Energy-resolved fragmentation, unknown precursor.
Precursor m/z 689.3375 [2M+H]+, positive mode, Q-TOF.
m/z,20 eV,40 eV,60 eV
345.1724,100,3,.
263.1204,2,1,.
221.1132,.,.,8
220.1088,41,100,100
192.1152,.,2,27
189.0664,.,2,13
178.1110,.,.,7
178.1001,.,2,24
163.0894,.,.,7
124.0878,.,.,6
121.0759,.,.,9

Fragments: 345.1724 C18H22FN4O2+
Formula: C18H21FN4O2
Smiles: O=C1CCC(C(=O)Nc2cc(C)cc(F)c2)C(c2cnn(C)c2)N1C
Name: N-(3-fluoro-5-methylphenyl)-1-methyl-2-(1-methyl-1H-pyrazol-4-yl)-6-oxopiperidine-3-carboxamide
